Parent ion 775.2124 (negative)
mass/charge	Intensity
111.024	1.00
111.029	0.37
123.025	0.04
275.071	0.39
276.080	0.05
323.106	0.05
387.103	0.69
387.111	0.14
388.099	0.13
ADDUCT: [2M-H]-
FORMULA: C16H21FN2O6S
SMILES: CS(=O)(=O)N1CCC(N(CC(=O)O)C(=O)COc2ccccc2F)CC1
NAME: 2-[2-(2-fluorophenoxy)-N-(1-methanesulfonylpiperidin-4-yl)acetamido]acetic acid
INSTRUMENT: Bruker timsTOF Pro 2
COLLISION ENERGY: 40 eV
CCS: 267.9
